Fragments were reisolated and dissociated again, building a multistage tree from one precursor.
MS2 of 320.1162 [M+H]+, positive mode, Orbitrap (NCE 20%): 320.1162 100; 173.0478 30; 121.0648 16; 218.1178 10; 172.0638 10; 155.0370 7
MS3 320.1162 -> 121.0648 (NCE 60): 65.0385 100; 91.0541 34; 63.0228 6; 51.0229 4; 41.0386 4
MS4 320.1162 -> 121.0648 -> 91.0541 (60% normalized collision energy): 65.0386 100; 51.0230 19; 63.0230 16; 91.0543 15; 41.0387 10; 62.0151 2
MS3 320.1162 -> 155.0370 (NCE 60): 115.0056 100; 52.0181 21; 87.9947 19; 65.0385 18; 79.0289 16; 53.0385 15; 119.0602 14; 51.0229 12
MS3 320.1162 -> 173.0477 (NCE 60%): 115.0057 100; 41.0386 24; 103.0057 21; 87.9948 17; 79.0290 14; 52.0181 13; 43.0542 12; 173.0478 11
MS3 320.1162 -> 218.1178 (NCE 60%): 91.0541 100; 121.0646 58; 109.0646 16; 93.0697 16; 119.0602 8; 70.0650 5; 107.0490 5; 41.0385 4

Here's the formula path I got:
C16H19ClN3O2+ -(C8H10ClN3O)-> C8H9O+ -(CH2O)-> C7H7+
C16H19ClN3O2+ -(C9H11NO2)-> C7H8ClN2+
C16H19ClN3O2+ -(C3H3ClN2)-> C13H16NO2+
Q: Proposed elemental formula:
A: C16H18ClN3O2
Q: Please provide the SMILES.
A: COc1ccccc1CC(=O)N1CC(Cn2cc(Cl)cn2)C1
Q: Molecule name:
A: 1-{3-[(4-chloro-1H-pyrazol-1-yl)methyl]azetidin-1-yl}-2-(2-methoxyphenyl)ethan-1-one
